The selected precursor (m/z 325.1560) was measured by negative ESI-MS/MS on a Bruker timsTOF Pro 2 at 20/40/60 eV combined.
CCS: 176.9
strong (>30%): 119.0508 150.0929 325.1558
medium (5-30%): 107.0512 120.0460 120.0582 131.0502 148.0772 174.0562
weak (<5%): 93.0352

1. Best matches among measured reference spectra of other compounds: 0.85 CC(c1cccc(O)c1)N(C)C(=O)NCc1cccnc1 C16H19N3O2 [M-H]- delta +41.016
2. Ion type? [M-H]-
3. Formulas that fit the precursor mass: C19H22N2O3 (+0.7 ppm), C12H27FN4OS2 (+6.9 ppm), C17H19FN6 (-6.9 ppm); 41 CHNOPSFCl formulas within 10 ppm
4. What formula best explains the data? C19H22N2O3
5. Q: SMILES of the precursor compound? Cc1ccc2c(c1)C(NC(=O)N(C)C(C)c1cccc(O)c1)CO2
